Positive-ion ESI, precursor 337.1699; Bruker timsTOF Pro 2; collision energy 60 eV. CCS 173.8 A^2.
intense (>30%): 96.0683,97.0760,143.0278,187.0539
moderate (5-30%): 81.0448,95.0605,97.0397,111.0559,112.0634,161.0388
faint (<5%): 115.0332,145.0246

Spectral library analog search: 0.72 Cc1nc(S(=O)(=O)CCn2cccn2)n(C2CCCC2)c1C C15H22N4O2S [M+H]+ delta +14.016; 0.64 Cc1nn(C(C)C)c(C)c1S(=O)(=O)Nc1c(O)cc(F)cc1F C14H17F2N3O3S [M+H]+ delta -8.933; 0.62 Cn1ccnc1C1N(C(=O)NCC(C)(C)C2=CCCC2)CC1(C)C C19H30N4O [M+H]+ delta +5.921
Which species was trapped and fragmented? [M+H]+
Theoretical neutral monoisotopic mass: 336.1620
Formula: C16H24N4O2S
Assign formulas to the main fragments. 143.0278 C5H7N2OS+; 115.0332 C4H7N2S+; 97.0760 C5H9N2+; 96.0683 C5H8N2+; 95.0605 C5H7N2+; 81.0448 C4H5N2+
Name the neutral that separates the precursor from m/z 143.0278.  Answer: C11H18N2O
Moieties: sulfone; imidazole; pyrazole
Structure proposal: Cc1nc(S(=O)(=O)CCn2cccn2)n(C2CCCCC2)c1C
